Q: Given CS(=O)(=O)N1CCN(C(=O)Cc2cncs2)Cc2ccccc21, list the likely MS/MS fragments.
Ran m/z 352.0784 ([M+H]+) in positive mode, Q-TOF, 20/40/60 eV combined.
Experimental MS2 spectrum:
> 30 % | 352.0793
5–30 % | 99.0146 / 118.0663 / 126.0018 / 130.0662 / 131.0737 / 147.0928 / 148.1003 / 227.0861 / 273.0942
≤ 5 % | 98.0068 / 106.0660 / 117.0584 / 155.0282 / 169.0439 / 175.0875
Ion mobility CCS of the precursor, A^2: 172.9
